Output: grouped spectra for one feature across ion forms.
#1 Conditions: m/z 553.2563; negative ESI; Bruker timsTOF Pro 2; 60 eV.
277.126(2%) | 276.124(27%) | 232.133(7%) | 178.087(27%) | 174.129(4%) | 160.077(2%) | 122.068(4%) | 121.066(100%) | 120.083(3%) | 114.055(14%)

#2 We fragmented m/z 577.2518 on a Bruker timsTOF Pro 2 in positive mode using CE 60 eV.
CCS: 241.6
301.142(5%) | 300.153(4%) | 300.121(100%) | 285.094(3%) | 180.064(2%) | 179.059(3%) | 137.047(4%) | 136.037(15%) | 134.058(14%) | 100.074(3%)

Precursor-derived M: 277.1318 from 553.2563 as [2M-H]-, 277.1313 from 577.2518 as [2M+Na]+.
Which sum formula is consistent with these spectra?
C15H19NO4
Assign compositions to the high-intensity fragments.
from the [2M-H]- precursor, 276.124 C15H18NO4-, 232.133 C14H18NO2-, 178.087 C10H12NO2-, 121.066 C8H9O-, 114.055 C5H8NO2-
Output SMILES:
Cc1cccc(C)c1OCC(=O)N1CCC(C(=O)O)C1
